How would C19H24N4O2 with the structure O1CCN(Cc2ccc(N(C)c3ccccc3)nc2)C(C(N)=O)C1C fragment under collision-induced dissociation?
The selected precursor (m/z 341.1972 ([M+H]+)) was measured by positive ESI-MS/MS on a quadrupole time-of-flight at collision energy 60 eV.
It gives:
>30% at m/z 93.0581,94.0658,169.0782,183.0923,197.1080.
5-30% at m/z 77.0395,92.0502,100.0765,104.0503,106.0660,107.0736,167.0735,168.0784,170.0912,180.0814,181.0780,182.0849,185.1080,196.0994,199.1232.
